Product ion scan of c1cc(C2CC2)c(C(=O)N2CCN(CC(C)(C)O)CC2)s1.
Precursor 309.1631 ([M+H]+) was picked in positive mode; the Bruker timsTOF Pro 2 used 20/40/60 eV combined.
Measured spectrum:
{"mz_values": [77.039,79.054,97.011,123.027,125.027,135.027,141.139,151.022,153.038,155.119,156.126,291.153,309.164], "intensity_values": [0.10,0.19,0.03,1.00,0.06,0.02,0.06,0.33,0.11,0.04,0.03,0.11,0.47], "annotation": ["","C6H7+","C5H5S+","C7H7S+","","C8H7S+","C8H17N2+","C8H7OS+","C8H9OS+","C8H15N2O+","C8H16N2O+","C16H23N2OS+","C16H25N2O2S+"]}
